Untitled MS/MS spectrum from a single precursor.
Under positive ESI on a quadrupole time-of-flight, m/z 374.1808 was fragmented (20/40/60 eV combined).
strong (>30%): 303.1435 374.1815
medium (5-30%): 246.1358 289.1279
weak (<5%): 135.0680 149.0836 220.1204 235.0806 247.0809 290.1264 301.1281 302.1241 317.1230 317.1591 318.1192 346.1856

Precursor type [M+H]+; M(neutral) = 374.1808 - 1.0073 = 373.1735 Da.
The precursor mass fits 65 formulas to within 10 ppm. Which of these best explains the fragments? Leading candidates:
C17H27NO8 -0.4 ppm, 100%
C16H22F3N5O2 +2.6 ppm, 100%
C18H31NO3S2 -2.7 ppm, 100%
C18H23N5O4 -4.0 ppm, 100%
The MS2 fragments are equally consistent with C16H22F3N5O2 and with C17H27NO8; C16H22F3N5O2 is the formula (+2.6 ppm, RDBE 7).
My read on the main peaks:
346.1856 C15H23F3N5O+, loss of carbon monoxide (CO)
303.1435 C13H18F3N4O+, loss of C3H5NO
289.1279 C12H16F3N4O+, loss of C4H7NO
Fragmentation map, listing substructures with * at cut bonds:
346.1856 *CN(CCN(*)C)c1cc(N2CC(C(F)(F)F)OC(C)(C)C2)ncn1
The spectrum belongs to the C16H22F3N5O2 compound CN1CCN(c2cc(N3CC(C(F)(F)F)OC(C)(C)C3)ncn2)CC1=O.
